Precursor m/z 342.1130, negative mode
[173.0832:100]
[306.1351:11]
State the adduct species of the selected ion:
[M+Cl]-
Possible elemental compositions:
C17H17N5O (+0.9 ppm), C9H18F5N5O (+1.5 ppm), C17H25NS2 (+2.5 ppm), C14H18FN5O2 (-2.8 ppm); 10 CHNOPSFCl formulas within 5 ppm
Formula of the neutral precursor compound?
C17H17N5O
What's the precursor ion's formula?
C17H17ClN5O-
Neutral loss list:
ClH (hydrogen chloride) to 306.1351
Name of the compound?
DDX3-IN-1
Structure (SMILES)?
Cc1cn(-c2ccc(NC(=O)Nc3ccccc3C)cc2)nn1
MS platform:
Orbitrap ID-X
Energy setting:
20% (normalized)
